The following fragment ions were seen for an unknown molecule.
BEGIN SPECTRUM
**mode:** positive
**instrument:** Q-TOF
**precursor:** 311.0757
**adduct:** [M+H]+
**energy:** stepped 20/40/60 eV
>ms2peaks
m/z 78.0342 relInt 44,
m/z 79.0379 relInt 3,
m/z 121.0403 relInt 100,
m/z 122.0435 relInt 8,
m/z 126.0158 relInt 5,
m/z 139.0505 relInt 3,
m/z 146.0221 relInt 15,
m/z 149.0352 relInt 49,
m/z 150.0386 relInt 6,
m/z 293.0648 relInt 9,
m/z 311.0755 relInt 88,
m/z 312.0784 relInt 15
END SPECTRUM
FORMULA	C13H9F3N4O2
SMILES	NC(=O)c1ccc(C(=O)Nc2cc(C(F)(F)F)ccn2)nc1
